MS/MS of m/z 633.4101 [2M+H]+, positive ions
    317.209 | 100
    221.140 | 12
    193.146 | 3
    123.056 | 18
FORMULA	C16H24N6O
FRAGMENTS	317.209 C16H25N6O+; 221.140 C11H17N4O+; 123.056 C6H7N2O+
SMILES	Cc1c(C(=O)N2CCC(c3nncn3C(C)C)CC2)cnn1C
INSTRUMENT	Bruker timsTOF Pro 2
COLLISION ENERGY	40 eV
CCS	250.8
